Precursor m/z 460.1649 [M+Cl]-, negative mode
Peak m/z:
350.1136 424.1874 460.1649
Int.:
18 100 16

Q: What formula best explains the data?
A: C23H27N3O5
Q: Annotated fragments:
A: 424.1874 C23H26N3O5-, 350.1136 C19H16N3O4-
Q: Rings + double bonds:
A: 12
Q: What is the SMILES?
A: CC(C)(C)OC(=O)NCCCC#Cc1cccc2c1CN(C1CCC(=O)NC1=O)C2=O
Q: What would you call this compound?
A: tert-Butyl (5-(2-(2,6-dioxopiperidin-3-yl)-1-oxoisoindolin-4-yl)pent-4-yn-1-yl)carbamate
Q: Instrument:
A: Orbitrap ID-X
Q: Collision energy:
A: NCE 15%
